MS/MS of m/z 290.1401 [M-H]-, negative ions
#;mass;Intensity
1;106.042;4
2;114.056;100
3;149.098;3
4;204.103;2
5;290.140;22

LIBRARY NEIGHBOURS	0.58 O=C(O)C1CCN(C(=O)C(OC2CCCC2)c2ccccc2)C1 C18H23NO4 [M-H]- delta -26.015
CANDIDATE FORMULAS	C16H21NO4 (+1.1 ppm), C9H21N7O2S (-1.3 ppm), C6H20ClF2N9 (-8.4 ppm), C16H22ClN3 (-9.8 ppm); 17 CHNOPSFCl formulas within 10 ppm
FORMULA	C16H21NO4
PRECURSOR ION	C16H20NO4-
FRAGMENTS	149.098 C10H13O-; 114.056 C5H8NO2-; 106.042 C7H6O-
SMILES	CC(C)Oc1ccccc1CC(=O)N1CCC(C(=O)O)C1
INSTRUMENT	Bruker timsTOF Pro 2
COLLISION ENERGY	20 eV
CCS	182.7
